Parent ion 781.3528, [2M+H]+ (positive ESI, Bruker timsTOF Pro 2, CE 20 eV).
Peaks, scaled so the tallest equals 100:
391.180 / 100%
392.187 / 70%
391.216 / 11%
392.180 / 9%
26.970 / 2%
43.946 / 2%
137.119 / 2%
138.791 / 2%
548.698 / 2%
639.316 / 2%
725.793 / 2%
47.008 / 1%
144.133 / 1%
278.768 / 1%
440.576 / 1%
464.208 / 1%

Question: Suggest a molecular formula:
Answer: C19H26N4O3S
Question: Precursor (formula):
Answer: C38H53N8O6S2+
Question: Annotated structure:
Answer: c1cc2c(cc1C(=O)N1CCCCC1CN)nc(C)n2C1CCS(=O)(=O)C1
